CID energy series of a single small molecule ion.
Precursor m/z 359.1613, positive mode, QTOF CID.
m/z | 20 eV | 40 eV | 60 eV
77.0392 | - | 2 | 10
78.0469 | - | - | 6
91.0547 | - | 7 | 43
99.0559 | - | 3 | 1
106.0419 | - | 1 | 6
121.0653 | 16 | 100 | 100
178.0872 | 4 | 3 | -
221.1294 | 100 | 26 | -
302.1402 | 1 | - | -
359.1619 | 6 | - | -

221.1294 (C12H17N2O2+) rules the low-energy spectrum, and 121.0653 (C8H9O+) rules the high-energy one.
- Which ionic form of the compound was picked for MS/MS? [M+H]+
- Interpreted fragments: 221.1294 C12H17N2O2+; 121.0653 C8H9O+; 91.0547 C7H7+
- What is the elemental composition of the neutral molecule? C19H22N2O5
- Can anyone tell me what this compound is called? 3-[2-(1,3-dioxaindan-5-yloxy)ethyl]-1-[(3-methoxyphenyl)methyl]-1-methylurea
- Report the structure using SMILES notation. COc1cccc(CN(C)C(=O)NCCOc2ccc3c(c2)OCO3)c1
